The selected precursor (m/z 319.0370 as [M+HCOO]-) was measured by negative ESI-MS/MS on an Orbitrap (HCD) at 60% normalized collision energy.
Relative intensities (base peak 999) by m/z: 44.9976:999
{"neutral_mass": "274.0388", "candidate_formulas": "C11H9F3N2OS (+0.1 ppm), C14H8F2N2S (+4.3 ppm), C10H8F2N2O5 (-4.9 ppm); 24 CHNOPSFCl formulas within 5 ppm", "formula": "C11H9F3N2OS", "smiles": "OC1CN(c2nc3c(C(F)(F)F)cccc3s2)C1"}
